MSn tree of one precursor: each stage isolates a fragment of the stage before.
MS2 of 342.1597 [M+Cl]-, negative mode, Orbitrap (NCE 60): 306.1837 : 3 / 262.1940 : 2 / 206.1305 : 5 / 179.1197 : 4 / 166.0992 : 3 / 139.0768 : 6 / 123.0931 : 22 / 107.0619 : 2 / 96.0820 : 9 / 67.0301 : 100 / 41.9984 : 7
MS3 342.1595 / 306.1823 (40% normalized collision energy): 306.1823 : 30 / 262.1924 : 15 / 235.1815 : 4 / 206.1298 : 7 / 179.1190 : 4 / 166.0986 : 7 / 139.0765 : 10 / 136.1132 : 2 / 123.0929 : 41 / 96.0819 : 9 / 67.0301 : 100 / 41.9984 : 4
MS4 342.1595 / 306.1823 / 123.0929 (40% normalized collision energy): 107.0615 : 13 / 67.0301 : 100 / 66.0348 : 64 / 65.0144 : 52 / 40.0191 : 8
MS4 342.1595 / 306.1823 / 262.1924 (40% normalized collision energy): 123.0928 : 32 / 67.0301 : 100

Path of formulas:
C16H25ClN3O3-, minus ClH gives C16H24N3O3-, minus C9H13NO3 gives C7H11N2-
C16H25ClN3O3-, minus ClH gives C16H24N3O3-, minus CO2 gives C15H24N3O-
Q: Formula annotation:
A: C16H25N3O3
Q: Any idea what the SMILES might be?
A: CC(C)(C)n1cc(C(=O)NC2(C(=O)O)CCCCCC2)cn1
